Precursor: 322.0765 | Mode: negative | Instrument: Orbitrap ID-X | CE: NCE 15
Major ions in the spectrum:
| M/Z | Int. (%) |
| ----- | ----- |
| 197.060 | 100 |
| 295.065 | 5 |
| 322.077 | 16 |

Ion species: [M-H]-. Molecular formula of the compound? C18H14ClN3O. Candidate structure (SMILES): Cc1cccc(-c2nc(C#N)c(NCc3ccccc3Cl)o2)c1. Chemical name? 5-[(2-chlorobenzyl)amino]-2-(3-methylphenyl)-1,3-oxazole-4-carbonitrile.
